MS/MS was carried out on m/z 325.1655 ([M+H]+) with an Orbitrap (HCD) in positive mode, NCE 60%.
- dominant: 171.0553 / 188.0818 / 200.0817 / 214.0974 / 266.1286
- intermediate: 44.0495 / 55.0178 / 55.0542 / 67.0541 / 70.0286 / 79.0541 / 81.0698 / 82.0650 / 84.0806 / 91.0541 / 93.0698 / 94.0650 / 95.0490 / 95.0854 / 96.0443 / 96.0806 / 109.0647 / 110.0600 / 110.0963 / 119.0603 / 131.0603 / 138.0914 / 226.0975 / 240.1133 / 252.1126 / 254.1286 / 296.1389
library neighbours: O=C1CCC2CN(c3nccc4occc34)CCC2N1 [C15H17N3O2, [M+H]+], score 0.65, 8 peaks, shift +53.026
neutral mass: 324.1586
formula: C18H20N4O2
precursor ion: C18H21N4O2+
fragments: 266.1286 C16H16N3O+; 200.0817 C11H10N3O+; 171.0553 C10H7N2O+
groups: lactam; benzene ring; piperidine; pyrimidine
smiles: O=C1CC2(CCCN(c3nccc(Oc4ccccc4)n3)C2)CN1
